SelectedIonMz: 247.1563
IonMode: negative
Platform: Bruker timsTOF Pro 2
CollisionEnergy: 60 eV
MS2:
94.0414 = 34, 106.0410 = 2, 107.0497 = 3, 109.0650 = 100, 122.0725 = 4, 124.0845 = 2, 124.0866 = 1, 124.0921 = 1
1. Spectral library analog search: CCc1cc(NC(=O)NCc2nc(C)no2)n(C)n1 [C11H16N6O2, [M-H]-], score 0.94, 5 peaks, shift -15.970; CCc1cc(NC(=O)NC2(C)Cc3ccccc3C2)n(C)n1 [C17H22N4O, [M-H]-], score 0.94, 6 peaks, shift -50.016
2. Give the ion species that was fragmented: [M-H]-
3. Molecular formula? C13H20N4O
4. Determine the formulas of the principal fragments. 122.0725 C6H8N3-; 109.0650 C7H9O-; 94.0414 C4H4N3-
5. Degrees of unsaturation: 6
6. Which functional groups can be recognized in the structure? urea, pyrazole
7. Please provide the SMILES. c1(NC(=O)NC2CC3CC3C2)cc(CC)nn1C
